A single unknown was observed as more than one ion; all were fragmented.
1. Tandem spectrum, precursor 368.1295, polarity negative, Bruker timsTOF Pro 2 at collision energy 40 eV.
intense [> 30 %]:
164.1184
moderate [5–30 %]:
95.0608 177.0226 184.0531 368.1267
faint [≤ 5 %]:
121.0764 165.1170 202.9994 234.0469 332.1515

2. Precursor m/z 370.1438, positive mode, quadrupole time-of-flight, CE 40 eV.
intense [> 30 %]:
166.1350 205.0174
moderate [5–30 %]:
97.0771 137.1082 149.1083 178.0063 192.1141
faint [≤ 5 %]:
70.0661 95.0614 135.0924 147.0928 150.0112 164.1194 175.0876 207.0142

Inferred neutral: 369.1368 from 368.1295 as [M-H]-; 369.1365 from 370.1438 as [M+H]+
Question: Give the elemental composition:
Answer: C19H20ClN5O
Question: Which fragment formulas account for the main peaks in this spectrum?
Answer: from the [M-H]- precursor, 177.0226 C9H6ClN2-; 164.1184 C9H14N3-; 95.0608 C5H7N2-
Question: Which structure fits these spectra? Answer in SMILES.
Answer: Cc1cc(C2CCCN(C(=O)c3c[nH]nc3-c3cccc(Cl)c3)C2)[nH]n1
